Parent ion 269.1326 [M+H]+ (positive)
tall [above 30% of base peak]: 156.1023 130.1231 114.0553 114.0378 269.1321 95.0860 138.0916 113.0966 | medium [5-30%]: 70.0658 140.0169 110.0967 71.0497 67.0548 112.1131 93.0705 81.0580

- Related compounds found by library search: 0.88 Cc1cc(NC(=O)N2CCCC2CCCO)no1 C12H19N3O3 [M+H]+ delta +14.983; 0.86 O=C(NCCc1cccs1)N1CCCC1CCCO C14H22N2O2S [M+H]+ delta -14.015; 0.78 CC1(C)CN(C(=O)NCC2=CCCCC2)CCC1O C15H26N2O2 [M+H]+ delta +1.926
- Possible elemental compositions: C13H20N2O2S (+2.9 ppm), C10H19ClF2N4 (-4.9 ppm), C15H21ClO2 (+8.6 ppm); 19 CHNOPSFCl formulas within 10 ppm
- What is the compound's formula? C13H20N2O2S
- What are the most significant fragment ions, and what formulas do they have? 156.1023 C8H14NO2+; 130.1231 C7H16NO+; 114.0553 C5H8NO2+
- Determine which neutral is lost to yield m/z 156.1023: C5H7NS
- What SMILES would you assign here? Cc1cscc1NC(=O)N1CCCC1CCCO
- Which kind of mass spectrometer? Bruker timsTOF Pro 2
- Collision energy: stepped 20/40/60 eV
- CCS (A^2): 160.7
